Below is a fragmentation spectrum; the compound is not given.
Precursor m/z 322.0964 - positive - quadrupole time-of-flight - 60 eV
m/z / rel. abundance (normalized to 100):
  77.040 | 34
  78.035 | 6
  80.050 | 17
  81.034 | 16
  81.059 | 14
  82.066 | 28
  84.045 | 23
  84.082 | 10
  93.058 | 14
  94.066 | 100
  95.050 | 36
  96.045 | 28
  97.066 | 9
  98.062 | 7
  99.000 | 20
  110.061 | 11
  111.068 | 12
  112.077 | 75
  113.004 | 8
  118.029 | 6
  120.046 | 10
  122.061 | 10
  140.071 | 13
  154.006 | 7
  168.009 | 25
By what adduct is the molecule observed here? [M+H]+
Determine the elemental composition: C15H16ClN3O3
Compound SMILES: COc1c(Cl)cccc1-c1noc(CCC2CCC(=O)N2)n1
Proposed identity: 5-{2-[3-(3-chloro-2-methoxyphenyl)-1,2,4-oxadiazol-5-yl]ethyl}pyrrolidin-2-one
